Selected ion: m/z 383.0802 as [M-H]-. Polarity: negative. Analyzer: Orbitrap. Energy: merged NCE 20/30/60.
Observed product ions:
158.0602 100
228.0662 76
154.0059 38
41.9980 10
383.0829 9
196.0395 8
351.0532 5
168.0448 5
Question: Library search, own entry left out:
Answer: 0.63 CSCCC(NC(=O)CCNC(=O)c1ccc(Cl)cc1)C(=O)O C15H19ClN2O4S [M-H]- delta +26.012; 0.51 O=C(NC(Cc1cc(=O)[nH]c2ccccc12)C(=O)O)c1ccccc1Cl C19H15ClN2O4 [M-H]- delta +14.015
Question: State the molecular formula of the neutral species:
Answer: C20H17ClN2O4
Question: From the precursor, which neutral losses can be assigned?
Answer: CH4O (methanol) to 351.0532
Question: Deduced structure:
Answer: COC(=O)C(Cc1cc(=O)[nH]c2ccccc12)NC(=O)c1ccc(Cl)cc1
Question: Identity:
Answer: Rebamipide methyl ester
